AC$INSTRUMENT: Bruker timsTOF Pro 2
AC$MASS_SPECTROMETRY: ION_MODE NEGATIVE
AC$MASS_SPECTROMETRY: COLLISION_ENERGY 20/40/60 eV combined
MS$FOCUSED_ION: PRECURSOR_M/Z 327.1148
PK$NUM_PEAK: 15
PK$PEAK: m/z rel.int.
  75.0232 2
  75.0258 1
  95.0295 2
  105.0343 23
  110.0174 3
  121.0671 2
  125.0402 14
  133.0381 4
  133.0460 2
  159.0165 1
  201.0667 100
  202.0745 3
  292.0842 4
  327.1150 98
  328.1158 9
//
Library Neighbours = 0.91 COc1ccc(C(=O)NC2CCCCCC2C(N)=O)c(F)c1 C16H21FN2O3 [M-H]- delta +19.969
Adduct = [M-H]-
Formula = C18H17FN2O3
Precursor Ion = C18H16FN2O3-
Rdbe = 11
Smiles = COc1ccc(C(=O)Nc2ccc(NC(=O)C3CC3)cc2)c(F)c1
